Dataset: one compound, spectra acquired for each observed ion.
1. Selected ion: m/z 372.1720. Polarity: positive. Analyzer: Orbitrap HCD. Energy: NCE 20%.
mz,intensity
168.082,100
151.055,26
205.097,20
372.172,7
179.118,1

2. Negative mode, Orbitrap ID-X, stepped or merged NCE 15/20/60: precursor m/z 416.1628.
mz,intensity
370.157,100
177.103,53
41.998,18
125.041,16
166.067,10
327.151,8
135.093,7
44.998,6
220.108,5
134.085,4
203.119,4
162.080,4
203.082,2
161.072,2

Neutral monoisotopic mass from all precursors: 371.1647 from 372.1720 as [M+H]+, 371.1646 from 416.1628 as [M+HCOO]-.
FORMULA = C20H22FN3O3
FRAGMENTS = from the [M+H]+ precursor, 205.097 C11H13N2O2+, 168.082 C9H11FNO+, 151.055 C9H8FO+
SMILES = CC(=O)Nc1c(C)cc(NC(=O)NC2COc3ccc(F)cc3C2)cc1C
